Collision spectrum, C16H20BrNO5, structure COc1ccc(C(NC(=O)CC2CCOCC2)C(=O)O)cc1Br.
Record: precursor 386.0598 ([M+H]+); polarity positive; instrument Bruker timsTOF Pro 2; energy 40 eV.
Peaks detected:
[83.0496,61 <C5H7O+>; 108.0582,15 <C7H8O+>; 127.0758,3 <C7H11O2+>; 149.0247,12; 164.0472,100 <C9H8O3+>; 213.9862,14 <C8H9BrNO+>; 214.9707,22 <C8H8BrO2+>; 242.9645,66 <C9H8BrO3+>]
